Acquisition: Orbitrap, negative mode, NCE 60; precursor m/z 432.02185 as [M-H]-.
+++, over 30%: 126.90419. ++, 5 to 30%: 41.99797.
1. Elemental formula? C18H16IN3O2
2. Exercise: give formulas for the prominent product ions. 41.99797 CNO-
3. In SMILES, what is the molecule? COc1cccc(Nc2c(C(N)=O)cnc3c(C)cc(I)cc23)c1
